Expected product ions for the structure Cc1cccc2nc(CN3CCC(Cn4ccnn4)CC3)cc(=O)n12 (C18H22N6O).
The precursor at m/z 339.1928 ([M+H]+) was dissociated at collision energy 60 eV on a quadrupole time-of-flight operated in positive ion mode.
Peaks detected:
91.0546;2%[C7H7+]  92.0501;31%  98.0970;3%[C6H12N+]  106.0656;3%  117.0473;12%[C7H5N2+]  118.0655;5%  119.0615;22%[C7H7N2+]  131.0631;3%  133.0765;3%[C8H9N2+]  138.0920;2%  143.0611;4%[C9H7N2+]  145.0765;100%[C9H9N2+]  147.0916;8%[C9H11N2+]  157.0770;2%[C10H9N2+]  159.0923;5%  171.0885;2%  173.0717;35%[C10H9N2O+]
